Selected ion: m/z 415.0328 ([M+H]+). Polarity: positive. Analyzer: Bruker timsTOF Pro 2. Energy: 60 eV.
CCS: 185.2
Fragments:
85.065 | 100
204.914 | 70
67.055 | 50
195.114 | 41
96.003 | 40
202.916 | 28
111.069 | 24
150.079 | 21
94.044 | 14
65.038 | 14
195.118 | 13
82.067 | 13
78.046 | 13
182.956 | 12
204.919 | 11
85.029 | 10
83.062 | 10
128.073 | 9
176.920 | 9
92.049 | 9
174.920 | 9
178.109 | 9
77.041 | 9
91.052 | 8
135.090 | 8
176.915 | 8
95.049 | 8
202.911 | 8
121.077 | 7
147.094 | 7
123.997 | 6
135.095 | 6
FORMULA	C16H19BrN2O4S
SMILES	CC(C)(c1noc(C2CCOCC2)n1)S(=O)(=O)c1ccc(Br)cc1
